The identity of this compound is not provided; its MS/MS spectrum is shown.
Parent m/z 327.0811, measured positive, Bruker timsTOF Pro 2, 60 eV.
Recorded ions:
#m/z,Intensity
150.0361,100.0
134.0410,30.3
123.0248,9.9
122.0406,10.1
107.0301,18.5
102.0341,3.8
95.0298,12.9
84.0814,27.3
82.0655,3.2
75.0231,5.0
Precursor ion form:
[M+H]+
Calc. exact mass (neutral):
326.0737
From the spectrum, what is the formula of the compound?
C14H15FN2O4S
How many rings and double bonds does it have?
8
What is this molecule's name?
1-[(4-fluoro-1H-indol-3-yl)sulfonyl]-3-methylpyrrolidine-3-carboxylic acid
Structure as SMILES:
CC1(C(=O)O)CCN(S(=O)(=O)c2c[nH]c3cccc(F)c23)C1
